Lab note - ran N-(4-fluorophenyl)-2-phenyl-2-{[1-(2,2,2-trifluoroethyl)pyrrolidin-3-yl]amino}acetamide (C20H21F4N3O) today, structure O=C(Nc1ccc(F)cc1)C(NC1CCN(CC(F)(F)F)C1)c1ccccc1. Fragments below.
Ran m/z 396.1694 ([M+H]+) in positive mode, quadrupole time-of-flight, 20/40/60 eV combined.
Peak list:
91.055 <280>[C7H7+] 122.041 <208> 150.042 <684>[C5H5F3N2+] 152.069 <292>[C6H9F3N+] 200.088 <496> 228.083 <131>[C14H11FNO+] 257.127 <930> 396.170 <999>[C20H22F4N3O+]
Ion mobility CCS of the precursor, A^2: 191.2
